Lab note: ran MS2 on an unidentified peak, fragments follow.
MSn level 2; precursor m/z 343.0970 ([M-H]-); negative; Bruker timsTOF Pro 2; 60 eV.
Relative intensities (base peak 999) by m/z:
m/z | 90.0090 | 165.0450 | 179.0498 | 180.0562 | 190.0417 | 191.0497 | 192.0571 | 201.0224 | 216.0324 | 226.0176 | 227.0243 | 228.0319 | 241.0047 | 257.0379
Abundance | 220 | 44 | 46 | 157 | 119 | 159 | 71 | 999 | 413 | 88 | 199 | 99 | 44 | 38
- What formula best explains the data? C17H17ClN4O2
- Structure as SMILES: Cc1cc(Cl)c2ncc(C#N)c(NCC(=O)N3CCOCC3)c2c1
